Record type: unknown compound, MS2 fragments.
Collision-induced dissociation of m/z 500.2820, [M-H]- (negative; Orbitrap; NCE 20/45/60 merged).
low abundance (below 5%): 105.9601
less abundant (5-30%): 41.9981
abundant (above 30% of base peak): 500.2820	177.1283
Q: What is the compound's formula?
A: C29H43NO4S
Q: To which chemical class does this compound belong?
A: Monoterpenoids
Q: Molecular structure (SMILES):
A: CC(C)c1cc(C(C)C)c(CC(=O)NS(=O)(=O)Oc2c(C(C)C)cccc2C(C)C)c(C(C)C)c1
Q: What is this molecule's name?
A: Avasimibe
